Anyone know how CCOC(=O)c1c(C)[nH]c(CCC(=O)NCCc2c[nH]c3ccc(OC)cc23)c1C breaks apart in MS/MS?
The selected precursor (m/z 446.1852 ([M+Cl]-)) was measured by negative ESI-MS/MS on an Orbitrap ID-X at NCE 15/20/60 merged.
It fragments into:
Large (30-100%): 410.2090 [C23H28N3O4-],446.1839
Medium (5-30%): 148.0764 [C9H10NO-],157.0528,219.1130 [C12H15N2O2-],237.1233 [C12H17N2O3-]
